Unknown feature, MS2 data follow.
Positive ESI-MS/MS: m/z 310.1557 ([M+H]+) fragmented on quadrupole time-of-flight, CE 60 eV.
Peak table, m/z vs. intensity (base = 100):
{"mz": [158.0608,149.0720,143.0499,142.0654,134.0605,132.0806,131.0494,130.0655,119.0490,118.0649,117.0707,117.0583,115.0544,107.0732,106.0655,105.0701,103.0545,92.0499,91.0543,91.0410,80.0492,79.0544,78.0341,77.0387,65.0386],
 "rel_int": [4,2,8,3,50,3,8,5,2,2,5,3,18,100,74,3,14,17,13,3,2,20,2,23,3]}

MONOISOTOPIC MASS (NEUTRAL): 309.1477. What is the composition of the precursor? C18H20N3O2+. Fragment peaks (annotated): 134.0605 C8H8NO+, 115.0544 C9H7+, 107.0732 C7H9N+, 106.0655 C7H8N+, 77.0387 C6H5+. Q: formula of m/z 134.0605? C8H8NO+. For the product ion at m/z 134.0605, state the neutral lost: C10H12N2O. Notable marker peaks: 91.0543 = benzyl/tropylium, 77.0387 = phenyl. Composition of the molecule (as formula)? C18H19N3O2. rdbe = 11. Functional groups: amide, benzene ring, pyridine. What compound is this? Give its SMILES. Cc1ccc(CC(=O)N2CCc3c(cccc3C(N)=O)C2)cn1.
